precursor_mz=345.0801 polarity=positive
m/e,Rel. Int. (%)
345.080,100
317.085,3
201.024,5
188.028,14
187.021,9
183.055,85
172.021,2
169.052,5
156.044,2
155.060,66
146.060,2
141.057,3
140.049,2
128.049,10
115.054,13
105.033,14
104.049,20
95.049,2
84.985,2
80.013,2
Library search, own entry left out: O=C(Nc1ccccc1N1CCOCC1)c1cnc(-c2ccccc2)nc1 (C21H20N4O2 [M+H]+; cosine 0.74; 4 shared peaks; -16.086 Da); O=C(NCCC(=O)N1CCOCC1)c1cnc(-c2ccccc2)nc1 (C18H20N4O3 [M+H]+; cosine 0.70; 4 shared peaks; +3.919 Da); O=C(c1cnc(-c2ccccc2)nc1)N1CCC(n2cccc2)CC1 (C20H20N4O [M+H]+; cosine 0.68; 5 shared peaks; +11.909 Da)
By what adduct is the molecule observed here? [M+H]+
Candidate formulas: C11H13F5N4OS (-0.6 ppm), C19H12N4OS (-1.0 ppm), C8H12ClF3N8O2 (+1.3 ppm), C16H18F2O2S2 (+3.5 ppm); 53 CHNOPSFCl formulas within 5 ppm
State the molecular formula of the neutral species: C19H12N4OS
Annotate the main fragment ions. 115.054 C9H7+
SMILES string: c1cc(-c2nn3c(-c4ccccc4)nnc3s2)oc1-c1ccccc1
Which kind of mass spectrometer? Orbitrap ID-X
CE: merged NCE 20/30/60
